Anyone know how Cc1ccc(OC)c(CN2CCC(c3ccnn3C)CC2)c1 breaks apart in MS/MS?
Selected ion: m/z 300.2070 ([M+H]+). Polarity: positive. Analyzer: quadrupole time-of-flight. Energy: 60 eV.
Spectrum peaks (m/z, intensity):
above 30% of base peak | 77.0399 [C6H5+]; 79.0555 [C6H7+]; 103.0553 [C8H7+]; 105.0710 [C8H9+]
below 5% | 91.0549 [C7H7+]; 107.0862 [C8H11+]; 135.0811 [C9H11O+]
Collision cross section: 174.7
